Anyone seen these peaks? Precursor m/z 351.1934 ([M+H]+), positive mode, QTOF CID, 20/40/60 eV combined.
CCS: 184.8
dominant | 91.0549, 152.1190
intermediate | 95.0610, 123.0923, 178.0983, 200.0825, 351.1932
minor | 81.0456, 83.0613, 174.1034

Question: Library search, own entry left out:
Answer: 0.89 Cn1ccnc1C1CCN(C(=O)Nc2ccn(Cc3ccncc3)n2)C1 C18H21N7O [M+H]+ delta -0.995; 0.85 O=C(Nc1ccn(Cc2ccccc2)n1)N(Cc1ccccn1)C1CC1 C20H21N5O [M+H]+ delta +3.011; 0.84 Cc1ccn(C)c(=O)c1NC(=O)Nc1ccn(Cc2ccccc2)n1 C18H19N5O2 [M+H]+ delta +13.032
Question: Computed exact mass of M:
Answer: 350.1855
Question: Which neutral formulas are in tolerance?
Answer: C16H31O6P (+0.9 ppm), C16H23FN6O2 (-1.5 ppm), C19H22N6O (+1.8 ppm), C19H30N2S2 (+3.1 ppm); 43 CHNOPSFCl formulas within 10 ppm
Question: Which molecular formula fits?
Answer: C19H22N6O
Question: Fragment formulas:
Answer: 200.0825 C11H10N3O+, 178.0983 C9H12N3O+, 152.1190 C8H14N3+, 123.0923 C7H11N2+, 95.0610 C5H7N2+, 91.0549 C7H7+
Question: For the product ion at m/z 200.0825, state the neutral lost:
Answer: C8H13N3
Question: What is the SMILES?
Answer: O=C(Nc1ccn(Cc2ccccc2)n1)N1CCCC(c2ncc[nH]2)C1
Question: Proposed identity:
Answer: N-(1-benzyl-1H-pyrazol-3-yl)-3-(1H-imidazol-2-yl)piperidine-1-carboxamide
